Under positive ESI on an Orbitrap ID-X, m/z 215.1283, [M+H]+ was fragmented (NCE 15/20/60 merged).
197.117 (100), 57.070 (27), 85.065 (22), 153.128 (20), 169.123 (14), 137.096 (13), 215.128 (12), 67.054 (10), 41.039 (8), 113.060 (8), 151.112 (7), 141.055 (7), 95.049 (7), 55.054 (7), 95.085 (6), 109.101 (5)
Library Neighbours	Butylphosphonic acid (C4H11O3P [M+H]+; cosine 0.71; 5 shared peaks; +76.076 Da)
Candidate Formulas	C11H18O4 (+2.4 ppm), C12H14N4 (-3.8 ppm)
Formula	C11H18O4
Class	Organoheterocyclic compounds > Pyrans > Pyranones and derivatives
Np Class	Polyketides > Cyclic polyketides > 2-pyrone derivatives
Smiles	CCCCC(O)C1CC(OC)=CC(=O)O1
Name	Pestalotin
Main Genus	Pestalotiopsis
